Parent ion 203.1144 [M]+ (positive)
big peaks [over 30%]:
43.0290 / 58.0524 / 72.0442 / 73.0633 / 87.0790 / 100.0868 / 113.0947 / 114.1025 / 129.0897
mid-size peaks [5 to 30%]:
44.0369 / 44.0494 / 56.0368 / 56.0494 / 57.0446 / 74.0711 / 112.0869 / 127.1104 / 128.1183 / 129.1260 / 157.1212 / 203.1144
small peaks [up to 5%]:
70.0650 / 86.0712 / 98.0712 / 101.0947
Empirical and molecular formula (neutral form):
C7H15N4O3+
Give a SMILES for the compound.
[N+](=O)(O)NC(=NC)NCC1CCOC1
Give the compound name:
(+)-Dinotefuran
MS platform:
Orbitrap ID-X
CE:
NCE 15/20/60 merged
